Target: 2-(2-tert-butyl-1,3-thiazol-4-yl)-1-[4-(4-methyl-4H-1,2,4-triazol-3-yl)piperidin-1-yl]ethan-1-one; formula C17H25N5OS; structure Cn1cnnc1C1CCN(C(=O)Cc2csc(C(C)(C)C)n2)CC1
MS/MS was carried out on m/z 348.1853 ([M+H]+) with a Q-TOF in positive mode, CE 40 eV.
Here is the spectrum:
DOMINANT, >30%: 167.1297, 182.0639
INTERMEDIATE, 5-30%: 154.0689
MINOR, <5%: 82.0650, 98.0061, 150.1027, 165.1137, 184.0606
Ion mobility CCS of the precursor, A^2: 176.1
